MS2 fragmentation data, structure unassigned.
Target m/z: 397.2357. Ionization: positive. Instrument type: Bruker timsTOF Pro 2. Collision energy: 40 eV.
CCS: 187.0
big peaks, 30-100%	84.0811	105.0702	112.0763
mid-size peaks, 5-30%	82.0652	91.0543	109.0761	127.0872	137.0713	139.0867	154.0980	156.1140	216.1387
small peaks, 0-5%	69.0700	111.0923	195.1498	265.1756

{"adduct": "[M+H]+", "formula": "C21H28N6O2", "smiles": "N1(C(=O)CCc2ccccc2)CCC(NC(=O)C2CCc3nnnn3CC2)CC1"}
